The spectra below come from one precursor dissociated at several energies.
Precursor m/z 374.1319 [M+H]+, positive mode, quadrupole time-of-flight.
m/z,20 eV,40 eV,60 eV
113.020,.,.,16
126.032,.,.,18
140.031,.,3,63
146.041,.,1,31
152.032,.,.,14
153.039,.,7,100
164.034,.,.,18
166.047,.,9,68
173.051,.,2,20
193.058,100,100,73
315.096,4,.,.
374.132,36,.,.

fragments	193.058 C10H7F2N2+; 173.051 C10H6FN2+; 164.034 C8H6NO3+; 146.041 C9H5FN+; 113.020 C6H3F2+
formula	C19H17F2N3O3
smiles	CNC(=O)COc1cccc(OCc2ccn(-c3ccc(F)cc3F)n2)c1
